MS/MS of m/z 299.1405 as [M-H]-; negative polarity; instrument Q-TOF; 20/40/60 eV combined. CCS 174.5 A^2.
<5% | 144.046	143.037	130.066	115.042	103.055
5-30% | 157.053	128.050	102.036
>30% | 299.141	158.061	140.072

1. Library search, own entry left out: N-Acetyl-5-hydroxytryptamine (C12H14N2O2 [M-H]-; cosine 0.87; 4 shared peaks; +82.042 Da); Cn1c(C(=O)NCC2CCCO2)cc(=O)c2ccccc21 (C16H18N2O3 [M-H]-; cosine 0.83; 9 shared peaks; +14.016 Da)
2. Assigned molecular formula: C17H20N2O3
3. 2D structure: Cn1c(C(=O)NCC2(O)CCCC2)cc(=O)c2ccccc21
